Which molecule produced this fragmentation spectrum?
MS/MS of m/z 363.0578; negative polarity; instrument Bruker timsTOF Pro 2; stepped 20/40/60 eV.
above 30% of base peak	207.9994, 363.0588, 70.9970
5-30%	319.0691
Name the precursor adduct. [M-H]-. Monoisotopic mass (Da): 364.0648. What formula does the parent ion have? C17H16ClN2O3S-. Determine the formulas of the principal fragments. 319.0691 C16H16ClN2OS-; 207.9994 C10H7ClNS-. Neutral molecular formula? C17H17ClN2O3S. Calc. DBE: 10. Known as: 1-[2-(4-chlorophenyl)-4-methyl-1,3-thiazole-5-carbonyl]piperidine-3-carboxylic acid. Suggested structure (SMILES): Cc1nc(-c2ccc(Cl)cc2)sc1C(=O)N1CCCC(C(=O)O)C1.
